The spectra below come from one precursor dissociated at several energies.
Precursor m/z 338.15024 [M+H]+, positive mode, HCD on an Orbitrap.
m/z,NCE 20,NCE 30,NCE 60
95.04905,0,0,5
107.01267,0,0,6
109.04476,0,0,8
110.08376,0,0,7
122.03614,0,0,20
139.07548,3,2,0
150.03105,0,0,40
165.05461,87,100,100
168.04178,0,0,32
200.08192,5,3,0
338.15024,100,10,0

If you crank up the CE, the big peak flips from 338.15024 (C19H20N3O3+) to 165.05461 (C9H9O3+).
1. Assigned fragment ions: 165.05461 C9H9O3+; 150.03105 C8H6O3+; 122.03614 C7H6O2+
2. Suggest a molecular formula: C19H19N3O3
3. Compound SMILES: COc1cccc(OC)c1C(=O)Nc1cnn(-c2ccccc2)c1C
